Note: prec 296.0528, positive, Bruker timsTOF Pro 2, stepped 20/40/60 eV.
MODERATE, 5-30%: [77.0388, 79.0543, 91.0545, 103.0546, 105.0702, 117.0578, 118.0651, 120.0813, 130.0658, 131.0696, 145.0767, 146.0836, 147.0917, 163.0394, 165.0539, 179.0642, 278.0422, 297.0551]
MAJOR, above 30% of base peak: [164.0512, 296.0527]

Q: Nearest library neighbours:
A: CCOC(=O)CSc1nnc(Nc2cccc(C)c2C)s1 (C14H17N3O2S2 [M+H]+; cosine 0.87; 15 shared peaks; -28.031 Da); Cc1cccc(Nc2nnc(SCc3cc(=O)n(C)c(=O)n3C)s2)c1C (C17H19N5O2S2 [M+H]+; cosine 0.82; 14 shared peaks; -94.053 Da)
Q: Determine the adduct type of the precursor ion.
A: [M+H]+
Q: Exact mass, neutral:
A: 295.0449
Q: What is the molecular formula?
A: C12H13N3O2S2
Q: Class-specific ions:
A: 77.0388 = phenyl
Q: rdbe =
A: 8
Q: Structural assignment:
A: Cc1cccc(C)c1Nc1nnc(SCC(=O)O)s1
